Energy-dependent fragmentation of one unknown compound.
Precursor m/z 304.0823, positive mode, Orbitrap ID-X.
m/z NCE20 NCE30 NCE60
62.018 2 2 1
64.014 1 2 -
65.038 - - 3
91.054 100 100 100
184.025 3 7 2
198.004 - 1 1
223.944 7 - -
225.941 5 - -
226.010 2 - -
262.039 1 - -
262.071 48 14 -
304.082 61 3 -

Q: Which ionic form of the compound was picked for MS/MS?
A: [M+H]+
Q: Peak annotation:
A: 262.071 C14H16NS2+; 91.054 C7H7+
Q: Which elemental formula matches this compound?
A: C16H17NOS2
Q: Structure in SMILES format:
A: CSc1cc(C)n(Cc2ccccc2)c(=S)c1C(C)=O
